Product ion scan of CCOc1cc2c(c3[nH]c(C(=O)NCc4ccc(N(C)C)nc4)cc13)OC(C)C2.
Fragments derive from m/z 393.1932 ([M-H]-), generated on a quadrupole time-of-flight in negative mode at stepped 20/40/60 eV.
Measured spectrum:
+++ [above 30% of base peak]:
172.0406 / 349.1315 / 364.1546 / 393.1939
++ [5-30%]:
144.0453 / 168.0453 / 186.0559 / 229.0620 / 251.0937 / 266.1178 / 363.1467
+ [below 5%]:
322.1080 / 336.1241
CCS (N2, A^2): 214.2
